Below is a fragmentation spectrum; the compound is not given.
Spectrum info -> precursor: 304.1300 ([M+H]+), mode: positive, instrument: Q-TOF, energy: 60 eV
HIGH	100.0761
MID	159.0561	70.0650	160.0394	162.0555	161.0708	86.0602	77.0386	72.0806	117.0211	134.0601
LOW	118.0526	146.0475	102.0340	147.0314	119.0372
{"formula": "C15H17N3O4", "smiles": "COc1ccc2c(=O)n(CC(=O)N3CCOCC3)cnc2c1"}
